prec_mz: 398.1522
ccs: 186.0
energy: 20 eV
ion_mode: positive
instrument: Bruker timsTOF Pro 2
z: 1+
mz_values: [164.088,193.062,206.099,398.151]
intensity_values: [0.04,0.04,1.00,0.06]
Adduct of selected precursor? [M+H]+. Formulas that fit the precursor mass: C21H20FN3O4 (+2.9 ppm), C16H29ClNO6P (+7.1 ppm), C11H24ClN9O3S (+9.5 ppm); 125 CHNOPSFCl formulas within 10 ppm. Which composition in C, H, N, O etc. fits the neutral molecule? C21H20FN3O4. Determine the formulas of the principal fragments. 206.099 C12H13FNO+, 164.088 C10H11FN+. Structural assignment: CC(=O)N1CCC(NC(=O)c2cccc3c2oc(=O)n3C)c2ccc(F)cc2C1.
